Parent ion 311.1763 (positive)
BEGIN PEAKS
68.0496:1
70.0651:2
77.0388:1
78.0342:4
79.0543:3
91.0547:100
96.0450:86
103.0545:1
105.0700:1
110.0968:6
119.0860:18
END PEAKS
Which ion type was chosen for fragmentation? [M+H]+
Neutral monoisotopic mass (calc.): 310.1681
Elemental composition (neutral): C19H22N2O2
Total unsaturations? 10
Which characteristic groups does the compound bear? amide; benzene ring; pyridine; pyrrolidine
Structural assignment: c1cncc(OC2CCN(C(=O)C(C)(C)c3ccccc3)C2)c1
What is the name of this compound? 2-methyl-2-phenyl-1-[3-(pyridin-3-yloxy)pyrrolidin-1-yl]propan-1-one
Instrument: Bruker timsTOF Pro 2
CE: 60 eV
CCS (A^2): 173.7
